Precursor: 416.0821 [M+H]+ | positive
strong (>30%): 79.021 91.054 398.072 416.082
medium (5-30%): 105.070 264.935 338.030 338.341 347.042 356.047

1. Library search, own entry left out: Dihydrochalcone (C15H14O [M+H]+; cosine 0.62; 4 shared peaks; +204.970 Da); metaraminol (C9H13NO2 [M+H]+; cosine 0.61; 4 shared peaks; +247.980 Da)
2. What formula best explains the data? C20H18ClN3O3S
3. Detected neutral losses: H2O (water) to 398.072
4. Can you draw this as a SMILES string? c1(OC)ccc(NC(=O)c2nc(SCc3ccccc3)ncc2Cl)c(OC)c1
5. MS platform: Orbitrap ID-X
6. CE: NCE 20%
